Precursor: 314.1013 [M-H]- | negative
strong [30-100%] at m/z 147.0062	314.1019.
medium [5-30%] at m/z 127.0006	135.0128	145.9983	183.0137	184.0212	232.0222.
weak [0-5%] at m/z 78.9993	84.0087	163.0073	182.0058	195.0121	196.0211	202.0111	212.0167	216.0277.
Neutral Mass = 315.1082
Candidate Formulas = C15H16F3NO3 (+1.1 ppm), C11H18N5O4P (-3.4 ppm), C10H23ClN3O4P (-9.2 ppm); 48 CHNOPSFCl formulas within 10 ppm
Formula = C15H16F3NO3
Fragments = 184.0212 C8H4F2NO2-, 183.0137 C8H3F2NO2-, 147.0062 C6H2F3O-, 145.9983 C6HF3O-, 127.0006 C6HF2O-
Groups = amide, phenol, benzene ring, morpholine, aryl fluoride
Smiles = O=C(c1cc(F)c(F)c(O)c1F)N1CCOCC12CCCC2
Instrument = Bruker timsTOF Pro 2
Collision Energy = 40 eV
Ccs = 169.8
